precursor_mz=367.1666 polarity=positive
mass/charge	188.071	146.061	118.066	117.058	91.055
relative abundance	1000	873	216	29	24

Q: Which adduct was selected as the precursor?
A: [M+H]+
Q: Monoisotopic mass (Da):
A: 366.1580
Q: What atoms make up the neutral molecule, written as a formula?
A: C21H22N2O4
Q: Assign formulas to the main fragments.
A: 188.071 C11H10NO2+; 146.061 C9H8NO+; 118.066 C8H8N+
Q: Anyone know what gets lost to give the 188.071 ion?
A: C10H13NO2
Q: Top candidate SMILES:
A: COC(=O)C(Cc1ccccc1)NC(=O)c1ccc2c(c1)CCN2C(C)=O
Q: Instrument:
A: Bruker timsTOF Pro 2
Q: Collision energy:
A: stepped 20/40/60 eV
Q: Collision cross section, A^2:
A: 188.5
